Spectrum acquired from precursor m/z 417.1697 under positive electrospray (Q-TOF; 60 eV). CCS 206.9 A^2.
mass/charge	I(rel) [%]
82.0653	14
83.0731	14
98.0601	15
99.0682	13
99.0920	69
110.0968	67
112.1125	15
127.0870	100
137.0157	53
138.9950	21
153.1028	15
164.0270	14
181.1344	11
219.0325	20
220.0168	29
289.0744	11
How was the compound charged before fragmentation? [M+H]+
Formulas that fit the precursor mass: C21H25ClN4O3 (+2.2 ppm), C19H26F6OS (+3.8 ppm), C21H30ClFO3S (+8.7 ppm), C12H26FN6O7P (+9.5 ppm); 159 CHNOPSFCl formulas within 10 ppm
Chemical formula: C21H25ClN4O3
Major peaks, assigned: 220.0168 C11H7ClNO2+; 219.0325 C11H8ClN2O+; 153.1028 C8H13N2O+; 127.0870 C6H11N2O+; 112.1125 C7H14N+; 110.0968 C7H12N+; 99.0920 C5H11N2+; 98.0601 C5H8NO+
Predicted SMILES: CN1CCC(N2CCC(NC(=O)Cc3coc(-c4ccc(Cl)cc4)n3)CC2)C1=O
